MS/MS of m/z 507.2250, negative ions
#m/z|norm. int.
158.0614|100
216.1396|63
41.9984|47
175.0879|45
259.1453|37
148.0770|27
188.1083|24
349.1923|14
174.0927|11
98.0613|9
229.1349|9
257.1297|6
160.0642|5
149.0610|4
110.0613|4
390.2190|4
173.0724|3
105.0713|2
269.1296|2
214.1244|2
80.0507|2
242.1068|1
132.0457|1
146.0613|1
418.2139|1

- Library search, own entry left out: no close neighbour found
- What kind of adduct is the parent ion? [M+HCOO]-
- Candidate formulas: C26H30N4O4 (+0.2 ppm), C26H36ClFN2S (-0.8 ppm), C25H35ClN2O4 (-3.8 ppm), C20H41Cl2FN2O2S (+3.9 ppm); 86 CHNOPSFCl formulas within 5 ppm
- Molecular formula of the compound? C26H30N4O4
- Any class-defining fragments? 41.9984 = cyanate
- Elucidated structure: Cc1cc(C)cc(C(=O)N2CCCC(C(=O)NCc3cccc(C4(C)NC(=O)NC4=O)c3)C2)c1
- MS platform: Orbitrap ID-X
- Energy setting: NCE 60
